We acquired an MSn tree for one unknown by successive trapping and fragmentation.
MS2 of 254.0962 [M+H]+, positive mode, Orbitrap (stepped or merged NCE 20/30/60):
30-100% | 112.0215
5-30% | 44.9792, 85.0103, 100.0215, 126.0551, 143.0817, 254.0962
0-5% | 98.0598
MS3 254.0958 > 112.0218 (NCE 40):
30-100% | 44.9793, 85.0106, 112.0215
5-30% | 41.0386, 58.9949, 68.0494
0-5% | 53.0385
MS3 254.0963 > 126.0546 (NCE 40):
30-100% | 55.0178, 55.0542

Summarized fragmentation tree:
C11H16N3O2S+ -(C6H10N2O2)-> C5H6NS+
C11H16N3O2S+ -(C5H8N2S)-> C6H8NO2+
FORMULA: C11H15N3O2S
SMILES: Cc1ncsc1CNC(=O)C1CCNC(=O)C1
